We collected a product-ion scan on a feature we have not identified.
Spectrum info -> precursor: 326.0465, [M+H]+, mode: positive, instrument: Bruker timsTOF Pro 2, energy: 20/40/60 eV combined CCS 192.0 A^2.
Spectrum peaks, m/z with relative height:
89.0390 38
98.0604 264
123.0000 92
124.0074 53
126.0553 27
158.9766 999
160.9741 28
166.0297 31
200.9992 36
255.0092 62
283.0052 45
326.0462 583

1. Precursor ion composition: C14H14Cl2N3O2+
2. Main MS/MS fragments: 283.0052 C12H9Cl2N2O2+; 255.0092 C11H9Cl2N2O+; 200.9992 C8H7Cl2N2+; 158.9766 C7H5Cl2+; 124.0074 C7H5Cl+; 123.0000 C7H4Cl+; 98.0604 C5H8NO+; 89.0390 C7H5+
3. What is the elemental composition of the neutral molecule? C14H13Cl2N3O2
4. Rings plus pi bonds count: 9
5. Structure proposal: CN1CC(c2nc(Cc3c(Cl)cccc3Cl)no2)CC1=O
